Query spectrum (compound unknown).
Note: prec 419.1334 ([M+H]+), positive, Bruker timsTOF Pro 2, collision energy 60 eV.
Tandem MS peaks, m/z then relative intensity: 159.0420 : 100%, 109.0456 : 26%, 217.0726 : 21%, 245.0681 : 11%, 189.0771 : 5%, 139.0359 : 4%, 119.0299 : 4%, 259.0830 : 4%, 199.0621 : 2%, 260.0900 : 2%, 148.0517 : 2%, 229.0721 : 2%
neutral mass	418.1253
formula	C20H17F3N4O3
smiles	COc1cc2c(cc1OC)n(Cc1cccc(C(F)(F)F)c1)c(=O)n1nc(C)nc21
